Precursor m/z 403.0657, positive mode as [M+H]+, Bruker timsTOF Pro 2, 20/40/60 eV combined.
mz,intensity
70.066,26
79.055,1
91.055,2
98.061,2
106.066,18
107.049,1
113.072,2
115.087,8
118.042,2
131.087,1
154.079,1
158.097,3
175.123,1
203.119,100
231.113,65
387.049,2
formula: C19H19BrN2O3
smiles: O=C1NCCCC1NC(=O)C(Oc1ccc(Br)cc1)c1ccccc1
